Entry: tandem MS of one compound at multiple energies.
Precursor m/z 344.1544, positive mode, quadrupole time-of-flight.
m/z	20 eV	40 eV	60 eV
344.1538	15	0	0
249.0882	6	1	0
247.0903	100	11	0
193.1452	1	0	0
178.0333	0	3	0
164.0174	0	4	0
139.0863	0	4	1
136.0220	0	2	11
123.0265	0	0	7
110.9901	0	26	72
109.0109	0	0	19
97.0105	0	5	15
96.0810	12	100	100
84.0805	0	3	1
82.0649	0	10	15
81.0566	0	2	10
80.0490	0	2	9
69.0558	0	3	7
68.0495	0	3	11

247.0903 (C13H15N2OS+) is most intense at low collision energy but is overtaken by 96.0810 (C6H10N+) at high collision energy.
PRECURSOR_TYPE: [M+H]+. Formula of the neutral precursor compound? C17H21N5OS. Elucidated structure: Cc1nc(C)n(CC2CCCN2Cc2cc(-c3cccs3)on2)n1. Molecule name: 3,5-dimethyl-1-[(1-{[5-(thiophen-2-yl)-1,2-oxazol-3-yl]methyl}pyrrolidin-2-yl)methyl]-1H-1,2,4-triazole.
